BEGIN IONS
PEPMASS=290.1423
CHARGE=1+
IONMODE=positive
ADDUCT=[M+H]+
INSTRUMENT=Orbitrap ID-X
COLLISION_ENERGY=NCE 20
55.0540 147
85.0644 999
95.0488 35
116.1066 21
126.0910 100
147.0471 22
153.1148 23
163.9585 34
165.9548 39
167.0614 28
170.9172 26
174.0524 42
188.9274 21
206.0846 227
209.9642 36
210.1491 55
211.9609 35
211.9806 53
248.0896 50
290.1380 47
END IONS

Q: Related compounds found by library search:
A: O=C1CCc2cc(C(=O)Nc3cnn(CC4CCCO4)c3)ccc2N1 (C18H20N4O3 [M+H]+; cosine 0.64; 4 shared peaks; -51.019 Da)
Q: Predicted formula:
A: C13H23NO4S
Q: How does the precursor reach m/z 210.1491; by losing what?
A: CH4O2S
Q: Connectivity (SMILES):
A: C1C(OC)CC1N(C)C(=O)C1(S(C)(=O)=O)CCCC1
